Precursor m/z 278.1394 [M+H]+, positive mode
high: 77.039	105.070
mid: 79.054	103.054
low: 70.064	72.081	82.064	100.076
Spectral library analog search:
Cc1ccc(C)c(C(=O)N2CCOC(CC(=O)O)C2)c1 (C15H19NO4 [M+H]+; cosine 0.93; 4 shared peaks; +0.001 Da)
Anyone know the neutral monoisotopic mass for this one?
277.1314
Formulas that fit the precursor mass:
C15H19NO4 (+2.6 ppm), C10H20ClN5O2 (+5.7 ppm), C10H19F4NO3 (+7.3 ppm); 16 CHNOPSFCl formulas within 10 ppm
Which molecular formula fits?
C15H19NO4
Assigned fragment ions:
105.070 C8H9+; 103.054 C8H7+; 79.054 C6H7+; 77.039 C6H5+; 72.081 C4H10N+
SMILES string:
Cc1ccccc1CC(=O)N1CC(C)OC(C(=O)O)C1
Which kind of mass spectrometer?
Bruker timsTOF Pro 2
CE:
60 eV
CCS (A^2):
160.7
